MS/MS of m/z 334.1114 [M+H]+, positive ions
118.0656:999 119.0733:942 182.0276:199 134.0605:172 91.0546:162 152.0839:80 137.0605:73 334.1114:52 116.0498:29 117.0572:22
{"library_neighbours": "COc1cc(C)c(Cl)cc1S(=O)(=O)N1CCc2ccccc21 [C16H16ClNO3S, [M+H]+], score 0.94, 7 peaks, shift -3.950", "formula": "C17H19NO4S", "smiles": "COc1cc(S(=O)(=O)N2CCc3ccccc32)c(OC)cc1C", "instrument": "Bruker timsTOF Pro 2", "collision_energy": "stepped 20/40/60 eV", "ccs": "176.2"}
